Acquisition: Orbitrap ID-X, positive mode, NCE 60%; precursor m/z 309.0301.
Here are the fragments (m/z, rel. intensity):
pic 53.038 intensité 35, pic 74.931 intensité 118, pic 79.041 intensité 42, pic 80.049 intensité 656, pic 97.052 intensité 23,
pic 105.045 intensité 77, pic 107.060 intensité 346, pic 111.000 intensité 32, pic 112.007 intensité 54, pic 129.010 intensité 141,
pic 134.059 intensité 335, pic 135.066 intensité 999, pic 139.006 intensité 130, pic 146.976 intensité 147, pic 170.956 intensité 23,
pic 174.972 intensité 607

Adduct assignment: [M+H]+. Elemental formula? C13H10Cl2N4O. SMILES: c1cc2n[nH]nc2cc1NCc1cc(Cl)cc(Cl)c1O.
